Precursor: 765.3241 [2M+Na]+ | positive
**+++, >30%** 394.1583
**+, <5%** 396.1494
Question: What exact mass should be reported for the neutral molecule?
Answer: 371.1679
Question: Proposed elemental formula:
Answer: C17H26FN3O3S
Question: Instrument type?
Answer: Bruker timsTOF Pro 2
Question: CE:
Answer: 20 eV
Question: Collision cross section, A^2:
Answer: 261.6
